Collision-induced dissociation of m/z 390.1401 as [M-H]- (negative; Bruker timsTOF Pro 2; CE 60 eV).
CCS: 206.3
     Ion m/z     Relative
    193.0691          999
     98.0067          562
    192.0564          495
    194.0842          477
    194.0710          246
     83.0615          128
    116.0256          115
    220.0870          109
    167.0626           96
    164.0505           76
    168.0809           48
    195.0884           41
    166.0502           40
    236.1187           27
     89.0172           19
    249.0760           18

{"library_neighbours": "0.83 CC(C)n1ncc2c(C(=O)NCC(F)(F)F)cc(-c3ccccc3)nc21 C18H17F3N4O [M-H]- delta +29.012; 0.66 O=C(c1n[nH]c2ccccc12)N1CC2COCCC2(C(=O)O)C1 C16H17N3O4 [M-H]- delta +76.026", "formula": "C21H21N5OS", "fragments": "220.0870 C14H10N3-; 192.0564 C12H6N3-; 98.0067 C4H4NS-", "groups": "amide; benzene ring; pyridine; pyrazole; thiazole", "smiles": "Cc1csc(CNC(=O)c2cc(-c3ccccc3)nc3c2cnn3C(C)C)n1", "name": "N-[(4-methyl-1,3-thiazol-2-yl)methyl]-6-phenyl-1-(propan-2-yl)-1H-pyrazolo[3,4-b]pyridine-4-carboxamide"}
